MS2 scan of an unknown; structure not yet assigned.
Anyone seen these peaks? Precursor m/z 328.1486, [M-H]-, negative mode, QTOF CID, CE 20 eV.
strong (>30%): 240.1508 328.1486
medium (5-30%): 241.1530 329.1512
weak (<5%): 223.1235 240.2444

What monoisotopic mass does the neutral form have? 329.1562
What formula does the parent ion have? C18H22N3OS-
Peak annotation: 240.1508 C15H18N3-, 223.1235 C15H15N2-
Identify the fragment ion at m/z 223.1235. C15H15N2-
Mass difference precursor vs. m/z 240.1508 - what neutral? C3H4OS
Neutral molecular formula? C18H23N3OS
Rings/DBs: 9
Predicted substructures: amide; thioether; benzene ring; piperidine; imidazole
Propose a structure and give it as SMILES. CSCC(=O)N1CCCCC1c1nc(-c2ccc(C)cc2)c[nH]1
